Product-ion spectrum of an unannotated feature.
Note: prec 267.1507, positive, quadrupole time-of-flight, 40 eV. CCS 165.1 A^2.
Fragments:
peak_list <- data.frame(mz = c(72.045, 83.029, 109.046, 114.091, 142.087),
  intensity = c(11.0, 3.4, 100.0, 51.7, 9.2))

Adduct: [M+H]+
Formula: C14H19FN2O2
Smiles: CN(C)C(=O)CCCC(=O)NCc1ccc(F)cc1
